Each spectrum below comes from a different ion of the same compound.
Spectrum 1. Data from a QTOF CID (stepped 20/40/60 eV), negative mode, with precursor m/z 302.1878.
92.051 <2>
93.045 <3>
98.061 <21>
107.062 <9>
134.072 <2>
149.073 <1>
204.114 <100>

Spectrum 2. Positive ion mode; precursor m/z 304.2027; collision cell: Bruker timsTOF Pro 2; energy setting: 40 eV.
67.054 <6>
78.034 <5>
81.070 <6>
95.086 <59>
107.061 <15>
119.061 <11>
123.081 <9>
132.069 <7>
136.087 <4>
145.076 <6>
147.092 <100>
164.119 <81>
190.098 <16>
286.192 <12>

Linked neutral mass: 303.1951 from 302.1878 as [M-H]-, 303.1954 from 304.2027 as [M+H]+
1. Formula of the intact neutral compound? C17H25N3O2
2. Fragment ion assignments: from the [M-H]- precursor, 204.114 C11H14N3O-, 107.062 C6H7N2-, 98.061 C5H8NO-
3. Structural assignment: O=C(CC1(O)CCCCC1)NC1CCN(c2ccccn2)C1
